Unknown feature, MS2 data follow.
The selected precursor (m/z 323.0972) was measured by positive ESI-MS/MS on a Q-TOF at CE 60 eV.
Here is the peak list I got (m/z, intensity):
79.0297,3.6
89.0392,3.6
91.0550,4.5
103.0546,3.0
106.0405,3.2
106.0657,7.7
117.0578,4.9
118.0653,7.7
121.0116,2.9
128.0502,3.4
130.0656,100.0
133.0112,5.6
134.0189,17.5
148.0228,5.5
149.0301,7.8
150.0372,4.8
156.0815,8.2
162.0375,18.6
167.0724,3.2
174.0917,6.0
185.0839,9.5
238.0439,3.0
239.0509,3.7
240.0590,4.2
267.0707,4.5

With [M+H]+ as the ion type, we get M = 323.0972 - 1.0073 = 322.0899.
Formula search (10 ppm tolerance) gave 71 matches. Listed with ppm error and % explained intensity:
C14H15FN4O2S -0.2 ppm, 97%
C15H19N2O2PS -1.7 ppm, 99%
C17H14N4OS +3.4 ppm, 100%
Formula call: C17H14N4OS | +3.4 ppm | RDBE 13
Fragment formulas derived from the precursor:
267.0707 C14H11N4S+, loss of C3H4O
240.0590 C13H10N3S+, loss of C4H5NO
162.0375 C9H8NS+, loss of C8H7N3O
130.0656 C9H8N+, loss of C8H7N3OS
118.0653 C8H8N+, loss of C9H7N3OS
117.0578 C8H7N+, loss of C9H8N3OS
106.0657 C7H8N+, loss of C10H7N3OS
89.0392 C7H5+, loss of C10H10N4OS
79.0297 C4H3N2+, loss of C13H12N2OS
Annotation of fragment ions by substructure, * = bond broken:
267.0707 *CN(*)c1ccc(-c2csc(-c3cnccn3)n2)cc1
240.0590 *c1ccc(-c2csc(-c3cnccn3)n2)cc1
162.0375 *c1ccc(-c2csc(*)n2)cc1
79.0297 *c1cnccn1
So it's O=C1CCCN1c1ccc(-c2csc(-c3cnccn3)n2)cc1, which fits C17H14N4OS.
